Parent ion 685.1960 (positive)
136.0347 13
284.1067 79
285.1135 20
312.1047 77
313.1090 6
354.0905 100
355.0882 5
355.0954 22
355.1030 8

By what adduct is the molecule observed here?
[2M+Na]+
Monoisotopic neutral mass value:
331.1031
Based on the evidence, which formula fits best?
C15H16F3NO4
Any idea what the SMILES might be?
CC(Oc1ccccc1C(F)(F)F)C(=O)N1CCC(C(=O)O)C1
Name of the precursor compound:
1-{2-[2-(trifluoromethyl)phenoxy]propanoyl}pyrrolidine-3-carboxylic acid
Instrument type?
Bruker timsTOF Pro 2
Collision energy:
60 eV
CCS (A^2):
227.0
